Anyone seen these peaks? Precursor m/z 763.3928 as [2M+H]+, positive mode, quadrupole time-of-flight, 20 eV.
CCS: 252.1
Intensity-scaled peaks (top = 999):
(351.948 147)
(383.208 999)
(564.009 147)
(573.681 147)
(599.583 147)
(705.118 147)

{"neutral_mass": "381.1940", "formula": "C23H27NO4"}
